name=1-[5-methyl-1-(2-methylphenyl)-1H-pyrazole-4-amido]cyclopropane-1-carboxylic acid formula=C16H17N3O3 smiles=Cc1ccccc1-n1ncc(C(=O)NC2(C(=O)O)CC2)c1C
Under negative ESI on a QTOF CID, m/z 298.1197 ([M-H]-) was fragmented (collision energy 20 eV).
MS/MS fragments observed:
298.1194;100 = C16H16N3O3-
254.1297;31 = C15H16N3O-
171.0924;76 = C11H11N2-
126.0191;7 = C5H4NO3-
106.0663;5
CCS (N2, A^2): 252.8
